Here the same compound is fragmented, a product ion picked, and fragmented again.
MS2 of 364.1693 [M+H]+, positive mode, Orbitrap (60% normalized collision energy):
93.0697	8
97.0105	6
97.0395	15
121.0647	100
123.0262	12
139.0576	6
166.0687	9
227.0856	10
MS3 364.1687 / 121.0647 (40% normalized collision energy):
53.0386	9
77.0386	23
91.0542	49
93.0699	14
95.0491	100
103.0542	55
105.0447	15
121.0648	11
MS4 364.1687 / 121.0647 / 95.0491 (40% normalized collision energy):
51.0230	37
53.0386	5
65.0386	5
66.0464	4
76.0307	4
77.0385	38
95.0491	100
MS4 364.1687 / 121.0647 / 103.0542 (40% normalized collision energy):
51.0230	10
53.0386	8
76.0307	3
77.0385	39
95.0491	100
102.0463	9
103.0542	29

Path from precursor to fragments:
C18H26N3O3S+, minus C10H17N3O2S gives C8H9O+, minus C2H2 gives C6H7O+
C18H26N3O3S+, minus C10H17N3O2S gives C8H9O+, minus H2O gives C8H7+
Question: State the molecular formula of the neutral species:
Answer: C18H25N3O3S
Question: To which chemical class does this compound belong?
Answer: Organoheterocyclic compounds / Biotin and derivatives
Question: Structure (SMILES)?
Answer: O=C(CCCCC1SCC2NC(=O)NC21)NCCc1ccc(O)cc1
Question: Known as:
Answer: Biotinyl tyramide
